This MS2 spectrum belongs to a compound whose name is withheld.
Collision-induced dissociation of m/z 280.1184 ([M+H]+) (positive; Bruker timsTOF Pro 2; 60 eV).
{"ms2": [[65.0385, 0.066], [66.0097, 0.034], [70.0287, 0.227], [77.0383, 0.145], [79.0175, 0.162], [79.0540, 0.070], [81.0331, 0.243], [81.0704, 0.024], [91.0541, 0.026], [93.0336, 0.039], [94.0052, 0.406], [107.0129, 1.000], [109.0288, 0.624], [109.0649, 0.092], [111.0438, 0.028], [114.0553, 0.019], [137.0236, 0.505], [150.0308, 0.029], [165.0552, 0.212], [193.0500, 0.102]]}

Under [M+H]+, neutral M equals 280.1184 - 1.0073 = 279.1111 Da.
With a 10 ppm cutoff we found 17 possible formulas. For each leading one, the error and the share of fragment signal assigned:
C14H17NO5 +1.6 ppm, 100%
C7H15ClFN9 -4.2 ppm, 79%
C12H14FN5O2 -7.3 ppm, 97%
C13H18N3O2P -9.1 ppm, 97%
Equal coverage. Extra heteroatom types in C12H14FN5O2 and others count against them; C14H17NO5 stands (+1.6 ppm, RDBE 7).
Annotated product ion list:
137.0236 C7H5O3+, loss of C7H13NO2
109.0288 C6H5O2+, loss of C8H13NO3
107.0129 C6H3O2+, loss of C8H15NO3
81.0331 C5H5O+, loss of C9H13NO4
70.0287 C3H4NO+, loss of C11H14O4
The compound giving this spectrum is 4-(8-methoxy-2,3-dihydro-1,4-benzodioxine-6-carbonyl)morpholine, C14H17NO5, SMILES COc1cc(C(=O)N2CCOCC2)cc2c1OCCO2.
Exact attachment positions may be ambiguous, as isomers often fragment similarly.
